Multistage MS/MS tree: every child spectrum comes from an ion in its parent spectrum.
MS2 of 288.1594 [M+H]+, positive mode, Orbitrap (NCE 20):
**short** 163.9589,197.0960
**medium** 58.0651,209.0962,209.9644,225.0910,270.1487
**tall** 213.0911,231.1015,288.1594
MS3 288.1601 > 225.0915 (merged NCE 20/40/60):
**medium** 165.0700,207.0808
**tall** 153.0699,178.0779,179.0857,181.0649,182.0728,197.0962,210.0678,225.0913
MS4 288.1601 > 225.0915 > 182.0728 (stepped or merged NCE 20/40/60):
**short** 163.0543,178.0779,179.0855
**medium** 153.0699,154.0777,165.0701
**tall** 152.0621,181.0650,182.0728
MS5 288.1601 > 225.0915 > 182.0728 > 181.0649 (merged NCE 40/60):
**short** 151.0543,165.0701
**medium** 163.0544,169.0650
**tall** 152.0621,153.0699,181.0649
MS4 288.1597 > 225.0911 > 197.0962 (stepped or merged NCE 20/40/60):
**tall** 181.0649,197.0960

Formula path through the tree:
C17H22NO3+ -(C2H9NO)-> C15H13O2+ -(C2H3O)-> C13H10O+ -(H)-> C13H9O+
C17H22NO3+ -(C2H9NO)-> C15H13O2+ -(CO)-> C14H13O+
- what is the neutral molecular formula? C17H21NO3
- Class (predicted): Amaryllidaceae alkaloids / Galanthamine-type amaryllidaceae alkaloids
- Natural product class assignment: Alkaloids / Tyrosine alkaloids
- What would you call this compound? galanthamine
- Suggested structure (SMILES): C1C(O)C=CC23CCN(C)Cc4ccc(OC)c(c42)OC13
- What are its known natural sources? Narcissus confusus, Lycoris sanguinea, among others
